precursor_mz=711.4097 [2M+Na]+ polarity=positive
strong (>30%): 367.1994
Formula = C20H28N2O3
Fragments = 367.1994 C20H28N2NaO3+
Instrument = Bruker timsTOF Pro 2
Collision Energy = 40 eV
Ccs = 256.3
